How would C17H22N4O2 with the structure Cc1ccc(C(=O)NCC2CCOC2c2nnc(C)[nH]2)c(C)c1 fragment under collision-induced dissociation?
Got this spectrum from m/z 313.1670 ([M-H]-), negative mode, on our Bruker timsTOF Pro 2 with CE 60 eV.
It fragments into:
95.0485 [3], 110.0355 [10] C4H4N3O-, 121.0649 [5] C8H9O-, 122.0725 [100] C6H8N3-, 132.0567 [4] C7H6N3-, 134.0721 [7] C7H8N3-
